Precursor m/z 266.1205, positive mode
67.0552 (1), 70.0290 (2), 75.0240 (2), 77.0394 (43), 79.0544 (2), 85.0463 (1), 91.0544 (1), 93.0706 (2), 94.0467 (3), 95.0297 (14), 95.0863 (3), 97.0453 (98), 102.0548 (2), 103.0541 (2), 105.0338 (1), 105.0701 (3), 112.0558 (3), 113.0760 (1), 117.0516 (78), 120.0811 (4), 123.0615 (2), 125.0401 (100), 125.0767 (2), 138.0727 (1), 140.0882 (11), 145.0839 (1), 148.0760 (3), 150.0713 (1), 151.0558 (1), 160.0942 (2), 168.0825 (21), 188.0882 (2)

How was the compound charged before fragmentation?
[M+H]+
Enter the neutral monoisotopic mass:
265.1126
Q: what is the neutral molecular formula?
C11H17F2NO4
2D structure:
COC(=O)C(C)NC(=O)C(F)(F)C1(O)CCCC1
Instrument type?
Bruker timsTOF Pro 2
Which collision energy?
40 eV
Collision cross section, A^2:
153.6
